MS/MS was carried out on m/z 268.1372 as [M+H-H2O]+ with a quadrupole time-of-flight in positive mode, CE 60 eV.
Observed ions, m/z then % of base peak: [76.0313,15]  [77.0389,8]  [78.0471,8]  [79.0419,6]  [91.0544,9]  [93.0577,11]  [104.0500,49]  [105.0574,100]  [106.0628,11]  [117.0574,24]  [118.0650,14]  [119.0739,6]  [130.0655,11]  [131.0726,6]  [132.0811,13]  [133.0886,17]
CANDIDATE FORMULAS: C14H23NO3S (+2.2 ppm), C11H21F2NO5 (+6.0 ppm), C10H23NO8 (-6.6 ppm), C7H20FN7O2S (+7.6 ppm); 17 CHNOPSFCl formulas within 10 ppm
FORMULA: C14H23NO3S
FRAGMENTS: 133.0886 C9H11N+; 132.0811 C9H10N+; 130.0655 C9H8N+; 118.0650 C8H8N+; 105.0574 C7H7N+; 104.0500 C7H6N+; 93.0577 C6H7N+; 76.0313 C6H4+
RDBE: 4
SMILES: CCS(=O)(=O)c1ccc(NCC(C)(O)C(C)C)cc1
